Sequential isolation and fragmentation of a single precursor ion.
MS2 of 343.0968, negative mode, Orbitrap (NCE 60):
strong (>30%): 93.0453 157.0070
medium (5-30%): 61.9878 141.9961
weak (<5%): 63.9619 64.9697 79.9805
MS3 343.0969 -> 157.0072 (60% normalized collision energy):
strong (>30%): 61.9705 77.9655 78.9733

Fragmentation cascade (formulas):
C14H19N2O6S- -(C9H14O4)-> C5H5N2O2S-
1. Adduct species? [M+HCOO]-
2. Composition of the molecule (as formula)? C13H18N2O4S
3. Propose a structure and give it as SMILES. O=C(O)C1CCC(CNS(=O)(=O)c2cccnc2)CC1
